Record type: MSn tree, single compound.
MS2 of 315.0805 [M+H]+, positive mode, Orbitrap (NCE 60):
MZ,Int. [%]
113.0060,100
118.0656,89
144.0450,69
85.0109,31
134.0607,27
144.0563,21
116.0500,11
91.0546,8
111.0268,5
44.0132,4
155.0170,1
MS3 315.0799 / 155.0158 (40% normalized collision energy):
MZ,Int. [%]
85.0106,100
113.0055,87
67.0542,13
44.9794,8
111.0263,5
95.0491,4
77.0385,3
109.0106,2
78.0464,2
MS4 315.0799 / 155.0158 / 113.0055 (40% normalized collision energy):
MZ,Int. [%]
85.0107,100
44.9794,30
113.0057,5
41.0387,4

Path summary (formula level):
C16H15N2O3S+, minus C9H8N2O gives C7H7O2S+, minus C2H2O gives C5H5OS+
Chemical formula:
C16H14N2O3S
Enter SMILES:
O=C(O)CC(NC(=O)c1ccc2cc[nH]c2c1)c1cccs1
